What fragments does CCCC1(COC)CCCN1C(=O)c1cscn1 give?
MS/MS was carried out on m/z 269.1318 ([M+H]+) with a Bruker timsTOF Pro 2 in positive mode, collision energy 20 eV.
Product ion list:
269.133   4 C13H21N2O2S+, 237.106   100 C12H17N2OS+, 141.012   30 C5H5N2OS+, 129.012   13 C4H5N2OS+, 111.986   19 C4H2NOS+, 109.102   34 C8H13+, 67.055   3 C5H7+
Collision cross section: 158.7
